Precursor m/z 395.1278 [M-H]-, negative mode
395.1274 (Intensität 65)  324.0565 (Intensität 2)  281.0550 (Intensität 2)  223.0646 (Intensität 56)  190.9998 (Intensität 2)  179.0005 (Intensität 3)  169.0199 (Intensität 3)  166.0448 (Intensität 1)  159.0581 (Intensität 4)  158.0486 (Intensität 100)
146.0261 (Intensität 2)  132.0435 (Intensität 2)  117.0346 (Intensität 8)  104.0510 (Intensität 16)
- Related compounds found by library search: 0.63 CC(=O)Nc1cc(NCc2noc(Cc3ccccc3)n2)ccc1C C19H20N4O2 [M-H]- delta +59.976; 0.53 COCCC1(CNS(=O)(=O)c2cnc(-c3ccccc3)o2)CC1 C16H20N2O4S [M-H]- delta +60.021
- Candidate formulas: C21H21ClN4O2 (-0.6 ppm), C18H24ClF3O4 (+9.0 ppm), C10H27Cl2FN8OS (-9.8 ppm); 162 CHNOPSFCl formulas within 10 ppm
- Based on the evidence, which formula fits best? C21H21ClN4O2
- Looking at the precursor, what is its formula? C21H20ClN4O2-
- Peak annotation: 223.0646 C11H12ClN2O-; 169.0199 C7H6ClN2O-; 104.0510 C7H6N-
- Proposed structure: c1cccc(Cc2nc(CNc3cc(Cl)ccc3C(=O)N3CCCC3)no2)c1
- Instrument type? Bruker timsTOF Pro 2
- Collision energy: stepped 20/40/60 eV
- Collision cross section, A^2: 191.1
